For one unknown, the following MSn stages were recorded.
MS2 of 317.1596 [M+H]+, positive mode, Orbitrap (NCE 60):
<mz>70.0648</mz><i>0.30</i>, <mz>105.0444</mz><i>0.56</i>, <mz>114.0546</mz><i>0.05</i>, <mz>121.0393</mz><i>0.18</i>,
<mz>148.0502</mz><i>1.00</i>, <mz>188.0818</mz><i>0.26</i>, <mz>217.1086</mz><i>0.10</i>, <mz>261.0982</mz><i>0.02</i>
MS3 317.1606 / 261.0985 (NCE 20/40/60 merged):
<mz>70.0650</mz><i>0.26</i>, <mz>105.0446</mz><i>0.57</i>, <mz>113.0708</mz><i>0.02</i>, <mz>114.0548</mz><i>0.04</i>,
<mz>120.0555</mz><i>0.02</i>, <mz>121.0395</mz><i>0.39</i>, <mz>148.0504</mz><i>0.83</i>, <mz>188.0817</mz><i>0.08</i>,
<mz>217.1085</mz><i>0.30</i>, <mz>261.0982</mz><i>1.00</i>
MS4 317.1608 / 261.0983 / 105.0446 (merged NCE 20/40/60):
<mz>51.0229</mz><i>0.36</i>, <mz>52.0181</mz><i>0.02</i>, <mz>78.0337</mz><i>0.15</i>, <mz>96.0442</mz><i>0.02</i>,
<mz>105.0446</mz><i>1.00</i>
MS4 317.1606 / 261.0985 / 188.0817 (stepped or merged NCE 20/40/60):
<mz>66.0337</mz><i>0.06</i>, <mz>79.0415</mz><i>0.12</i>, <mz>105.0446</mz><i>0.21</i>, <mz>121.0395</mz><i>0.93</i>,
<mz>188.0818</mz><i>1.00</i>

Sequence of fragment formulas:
C16H21N4O3+, minus C4H8 gives C12H13N4O3+, minus C6H8N2O3 gives C6H5N2+
C16H21N4O3+, minus C4H8 gives C12H13N4O3+, minus C2H3NO2 gives C10H10N3O+
Candidate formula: C16H20N4O3
Predicted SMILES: CC(C)(C)OC(=O)N1CCCC1c1nc(-c2ccncc2)no1
